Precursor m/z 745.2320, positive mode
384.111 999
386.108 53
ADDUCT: [2M+Na]+
FORMULA: C16H19N5O3S
RDBE: 10
INSTRUMENT: Bruker timsTOF Pro 2
COLLISION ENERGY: 40 eV
CCS: 242.7
